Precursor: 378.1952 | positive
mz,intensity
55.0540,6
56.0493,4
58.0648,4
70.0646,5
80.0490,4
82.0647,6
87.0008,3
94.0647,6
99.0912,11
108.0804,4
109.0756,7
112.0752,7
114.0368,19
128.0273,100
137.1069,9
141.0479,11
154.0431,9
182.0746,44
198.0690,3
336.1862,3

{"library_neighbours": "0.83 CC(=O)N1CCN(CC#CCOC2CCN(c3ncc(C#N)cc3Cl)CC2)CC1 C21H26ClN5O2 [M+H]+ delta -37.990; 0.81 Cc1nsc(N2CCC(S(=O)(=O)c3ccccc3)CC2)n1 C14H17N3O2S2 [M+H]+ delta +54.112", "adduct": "[M+H]+", "neutral_mass": "377.1885", "candidate_formulas": "C15H31ClF3N3S (0.0 ppm), C13H28ClN9S (+0.6 ppm), C18H27N5O2S (-1.7 ppm), C19H28N3O3P (+2.9 ppm); 29 CHNOPSFCl formulas within 5 ppm", "formula": "C18H27N5O2S", "groups": "amide; tertiary amine; piperidine; piperazine; alkyne", "smiles": "CC(=O)N1CCN(CC#CCOC2CCN(c3nc(C)ns3)CC2)CC1", "instrument": "Orbitrap ID-X", "collision_energy": "NCE 60%"}
